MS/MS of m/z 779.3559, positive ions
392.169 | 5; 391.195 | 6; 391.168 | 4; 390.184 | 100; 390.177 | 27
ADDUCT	[2M+H]+
FORMULA	C23H23N3O3
INSTRUMENT	Bruker timsTOF Pro 2
COLLISION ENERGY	20 eV
